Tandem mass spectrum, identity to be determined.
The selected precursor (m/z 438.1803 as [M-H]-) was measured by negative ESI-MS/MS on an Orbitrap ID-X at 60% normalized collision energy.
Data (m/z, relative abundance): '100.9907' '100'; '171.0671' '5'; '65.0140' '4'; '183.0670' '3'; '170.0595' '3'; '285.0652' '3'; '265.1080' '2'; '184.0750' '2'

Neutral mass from [M-H]-: 438.1803 + 1.0073 = 439.1876 Da.
How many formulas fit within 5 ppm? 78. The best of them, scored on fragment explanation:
C18H32F2N3O3PS +1.3 ppm, 98%
C17H31FN3O7P -1.8 ppm, 100%
C18H31ClFN3O6 -2.2 ppm, 100%
C21H26N7O2P -2.2 ppm, 100%
C22H26ClN7O -2.6 ppm, 100%
C22H26ClN7O or C21H26N7O2P? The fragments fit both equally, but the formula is C22H26ClN7O (-2.6 ppm, RDBE 13).
Interpretation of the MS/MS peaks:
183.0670 C10H7N4-, loss of C12H18ClN3O
171.0671 C9H7N4-, loss of C13H18ClN3O
100.9907 C3H2ClN2-, loss of C19H23N5O
65.0140 C3HN2-, loss of C19H24ClN5O
Fragments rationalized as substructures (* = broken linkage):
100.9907 *n1cc(Cl)cn1
65.0140 *c1cnn(*)c1
Final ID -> C1CCN(C(=O)C2CCCN(c3ccc4[nH]c(C5(n6cc(Cl)cn6)CC5)nc4n3)C2)C1 | C22H26ClN7O
